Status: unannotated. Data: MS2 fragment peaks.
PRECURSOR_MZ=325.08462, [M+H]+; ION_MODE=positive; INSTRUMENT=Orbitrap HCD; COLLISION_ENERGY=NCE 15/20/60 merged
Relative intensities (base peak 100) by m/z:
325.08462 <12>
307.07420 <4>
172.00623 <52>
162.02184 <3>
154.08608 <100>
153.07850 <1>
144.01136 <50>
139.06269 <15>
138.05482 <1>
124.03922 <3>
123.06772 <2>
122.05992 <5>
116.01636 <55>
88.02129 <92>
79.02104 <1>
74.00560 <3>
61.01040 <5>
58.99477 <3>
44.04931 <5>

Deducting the [M+H]+ adduct from the precursor gives 325.08462 - 1.0073 = 324.0773 Da.
Considering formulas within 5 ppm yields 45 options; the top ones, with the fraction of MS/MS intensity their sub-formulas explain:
C9H17ClN6O3S +0.6 ppm, 100%
C12H18F2N2O2S2 -1.3 ppm, 100%
C14H16N2O5S -2.0 ppm, 100%
C15H17FN2OS2 +2.2 ppm, 68%
C12H10F2N6O3 -2.8 ppm, 60%
Coverage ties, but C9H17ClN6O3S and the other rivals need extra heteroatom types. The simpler C14H16N2O5S is right (-2.0 ppm; RDBE 8).
Taking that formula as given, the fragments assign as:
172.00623 C6H6NO3S+, loss of C8H11NO2
154.08608 C8H12NO2+, loss of C6H5NO3S
144.01136 C5H6NO2S+, loss of C9H11NO3
139.06269 C7H9NO2+, loss of C7H8NO3S
122.05992 C7H8NO+, loss of C7H9NO4S
116.01636 C4H6NOS+, loss of C10H11NO4
88.02129 C3H6NS+, loss of C11H11NO5
61.01040 C2H5S+, loss of C12H12N2O5
44.04931 C2H6N+, loss of C12H11NO5S
Each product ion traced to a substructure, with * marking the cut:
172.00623 *C(=O)CN1C(=O)CSCC1=O
154.08608 *Nc1ccc(OC)cc1OC
144.01136 *CN1C(=O)CSCC1=O
So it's COc1ccc(NC(=O)CN2C(=O)CSCC2=O)c(OC)c1, which fits C14H16N2O5S.
